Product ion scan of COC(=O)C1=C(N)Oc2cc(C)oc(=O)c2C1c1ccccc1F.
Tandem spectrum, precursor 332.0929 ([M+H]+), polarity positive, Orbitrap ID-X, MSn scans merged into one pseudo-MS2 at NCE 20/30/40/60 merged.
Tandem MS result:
332.0922 (28) [C17H15FNO5+] 300.0666 (22) [C16H11FNO4+] 236.0553 (22) [C11H10NO5+] 233.0609 (100) [C13H10FO3+] 222.0399 (6) [C10H8NO5+] 204.0291 (20) [C10H6NO4+] 162.0184 (4) [C8H4NO3+] 149.0395 (53) [C9H6FO+] 127.0388 (21) [C6H7O3+] 121.0446 (25) 119.0490 (4) 100.0391 (5) [C4H6NO2+] 91.0541 (4) [C7H7+] 85.0282 (98) [C4H5O2+] 75.0228 (11) [C6H3+] 68.9970 (5) [C3HO2+] 68.0128 (7) [C3H2NO+] 43.0178 (36) [C2H3O+]
